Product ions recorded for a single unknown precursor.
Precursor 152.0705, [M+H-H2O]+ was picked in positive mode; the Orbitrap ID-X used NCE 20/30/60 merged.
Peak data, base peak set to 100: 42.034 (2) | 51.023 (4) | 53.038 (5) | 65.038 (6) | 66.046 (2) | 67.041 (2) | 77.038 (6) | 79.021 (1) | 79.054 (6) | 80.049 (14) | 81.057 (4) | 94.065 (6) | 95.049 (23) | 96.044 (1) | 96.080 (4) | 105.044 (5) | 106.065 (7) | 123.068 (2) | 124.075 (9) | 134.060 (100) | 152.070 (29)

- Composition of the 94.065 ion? C6H8N+
- Which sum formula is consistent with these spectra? C8H11NO3
- Compound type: Pyridoxines
- In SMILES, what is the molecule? Cc1ncc(CO)c(CO)c1O
- Compound: pyridoxine
